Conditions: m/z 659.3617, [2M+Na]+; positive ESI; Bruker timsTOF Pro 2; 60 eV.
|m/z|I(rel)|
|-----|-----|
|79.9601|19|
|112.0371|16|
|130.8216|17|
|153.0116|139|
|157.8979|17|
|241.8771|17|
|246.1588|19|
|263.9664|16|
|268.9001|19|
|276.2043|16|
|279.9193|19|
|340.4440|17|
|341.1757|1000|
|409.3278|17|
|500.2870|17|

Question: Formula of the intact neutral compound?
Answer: C17H23FN4O
Question: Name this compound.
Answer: N-[(1R)-1-(5-fluoropyridin-2-yl)ethyl]-5-methyl-1-(pentan-3-yl)-1H-pyrazole-4-carboxamide
Question: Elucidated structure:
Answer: CCC(CC)n1ncc(C(=O)NC(C)c2ccc(F)cn2)c1C
